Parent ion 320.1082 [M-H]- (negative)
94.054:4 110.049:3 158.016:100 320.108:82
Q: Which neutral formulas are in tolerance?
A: C10H14F3N7O2 (-2.0 ppm), C15H19N3O3S (+2.4 ppm), C10H20ClN7OS (+5.0 ppm), C17H17F2NO3 (-6.8 ppm), C9H19ClF3N5O2 (-7.7 ppm); 53 CHNOPSFCl formulas within 10 ppm
Q: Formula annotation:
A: C15H19N3O3S
Q: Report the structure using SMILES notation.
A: c1cc2c(cc1C)OC(C)CN2S(=O)(=O)c1c(C)n[nH]c1C
Q: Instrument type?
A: Bruker timsTOF Pro 2
Q: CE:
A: 20 eV
Q: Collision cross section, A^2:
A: 170.2
